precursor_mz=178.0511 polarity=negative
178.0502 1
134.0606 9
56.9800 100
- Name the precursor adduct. [M-H]-
- What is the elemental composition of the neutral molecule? C9H9NO3
- MS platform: Orbitrap ID-X
- Energy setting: 30% (normalized)
